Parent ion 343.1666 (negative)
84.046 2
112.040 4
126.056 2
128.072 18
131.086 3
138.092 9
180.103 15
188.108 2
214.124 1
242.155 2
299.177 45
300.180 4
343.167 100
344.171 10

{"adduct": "[M-H]-", "candidate_formulas": "C19H24N2O4 (+0.8 ppm), C20H20N6 (-3.1 ppm), C14H24F4N2O3 (+4.6 ppm), C12H29FN4O2S2 (+6.6 ppm); 52 CHNOPSFCl formulas within 10 ppm", "formula": "C19H24N2O4", "precursor_ion": "C19H23N2O4-", "smiles": "CN1C(=O)CCC(C(=O)N2CCCC(C(=O)O)C2)C1c1ccccc1", "name": "1-(1-methyl-6-oxo-2-phenylpiperidine-3-carbonyl)piperidine-3-carboxylic acid", "instrument": "Bruker timsTOF Pro 2", "collision_energy": "20/40/60 eV combined", "ccs": "183.3"}
